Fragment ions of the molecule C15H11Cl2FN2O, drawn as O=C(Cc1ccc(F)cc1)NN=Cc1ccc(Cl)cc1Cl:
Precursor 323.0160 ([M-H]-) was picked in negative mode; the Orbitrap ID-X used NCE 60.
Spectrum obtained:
m/z 151.0061 1.000 C7H4ClN2-, 41.9980 0.736 CNO-, 134.0404 0.709 C8H5FN-, 135.0244 0.491, 115.0295 0.187 C7H3N2-, 109.0455 0.046 C7H6F-.
